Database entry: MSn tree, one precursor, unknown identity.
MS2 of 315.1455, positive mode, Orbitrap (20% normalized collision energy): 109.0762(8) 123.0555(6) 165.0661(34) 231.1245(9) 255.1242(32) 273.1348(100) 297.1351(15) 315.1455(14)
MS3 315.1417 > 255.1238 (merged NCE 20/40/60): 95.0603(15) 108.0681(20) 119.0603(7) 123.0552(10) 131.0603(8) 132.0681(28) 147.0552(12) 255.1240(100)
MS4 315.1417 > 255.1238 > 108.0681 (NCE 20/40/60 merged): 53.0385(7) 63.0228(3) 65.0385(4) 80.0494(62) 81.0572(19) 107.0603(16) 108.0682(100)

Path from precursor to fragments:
C16H19N4O3+ -(C2H4O2)-> C14H15N4O+ -(C8H7N2O)-> C6H8N2+
Question: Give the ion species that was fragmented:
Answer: [M+H]+
Question: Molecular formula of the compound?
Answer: C16H18N4O3
Question: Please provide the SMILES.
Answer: CC(=O)Nc1ccc(Oc2ccc(NC(C)=O)c(N)c2)cc1N
